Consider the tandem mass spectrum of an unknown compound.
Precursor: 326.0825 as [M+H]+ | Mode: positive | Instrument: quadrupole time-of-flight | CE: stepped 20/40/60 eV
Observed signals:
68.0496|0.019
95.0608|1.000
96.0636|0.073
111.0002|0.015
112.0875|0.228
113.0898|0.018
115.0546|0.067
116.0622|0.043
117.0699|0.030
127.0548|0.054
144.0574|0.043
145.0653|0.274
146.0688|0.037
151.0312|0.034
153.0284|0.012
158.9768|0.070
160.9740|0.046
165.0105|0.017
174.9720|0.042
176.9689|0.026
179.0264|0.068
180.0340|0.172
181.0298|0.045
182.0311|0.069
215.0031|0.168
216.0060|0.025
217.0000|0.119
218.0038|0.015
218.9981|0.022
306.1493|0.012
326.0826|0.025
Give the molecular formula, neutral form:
C15H17Cl2N3O
Which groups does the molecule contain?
secondary amine; benzene ring; imidazole; aryl chloride
What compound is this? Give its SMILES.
Cn1cnc(CNC2CCCOc3c2ccc(Cl)c3Cl)c1
